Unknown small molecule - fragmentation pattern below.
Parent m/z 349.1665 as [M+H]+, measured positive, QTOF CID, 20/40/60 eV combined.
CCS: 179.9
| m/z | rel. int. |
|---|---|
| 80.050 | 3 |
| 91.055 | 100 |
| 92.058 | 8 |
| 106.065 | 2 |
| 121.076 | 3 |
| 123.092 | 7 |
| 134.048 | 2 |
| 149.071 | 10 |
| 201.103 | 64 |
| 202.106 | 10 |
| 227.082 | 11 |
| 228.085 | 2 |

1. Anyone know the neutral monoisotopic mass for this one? 348.1586
2. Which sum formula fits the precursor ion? C20H21N4O2+
3. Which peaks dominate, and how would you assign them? 227.082 C13H11N2O2+, 201.103 C12H13N2O+, 91.055 C7H7+
4. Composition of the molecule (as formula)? C20H20N4O2
5. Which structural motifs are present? urea; benzene ring; pyridine
6. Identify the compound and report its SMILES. CC(NC(=O)Nc1cccn(Cc2ccccc2)c1=O)c1ccncc1
